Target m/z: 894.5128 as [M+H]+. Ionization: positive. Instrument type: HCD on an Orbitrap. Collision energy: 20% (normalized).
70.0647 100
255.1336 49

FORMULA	C50H67N7O8
FRAGMENTS	255.1336 C12H19N2O4+, 70.0647 C4H8N+
CLASS	Organic acids and derivatives > Carboxylic acids and derivatives > Amino acids, peptides, and analogues
SMILES	COC(=O)NC(C(=O)N1CCCC1C(=O)Nc1ccc(C2CCC(c3ccc(NC(=O)C4CCCN4C(=O)C(NC(=O)OC)C(C)C)cc3)N2c2ccc(C(C)(C)C)cc2)cc1)C(C)C
NAME	Ombitasvir
